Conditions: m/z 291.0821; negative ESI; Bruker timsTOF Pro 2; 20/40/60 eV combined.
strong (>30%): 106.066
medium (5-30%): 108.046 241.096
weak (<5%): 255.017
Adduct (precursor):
[M-H]-
Which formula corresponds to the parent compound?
C14H16N2O3S
Which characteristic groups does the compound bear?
amide, benzene ring
Structure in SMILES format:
Cc1ccc(NC(=O)CS(=O)Cc2cc(C)on2)cc1
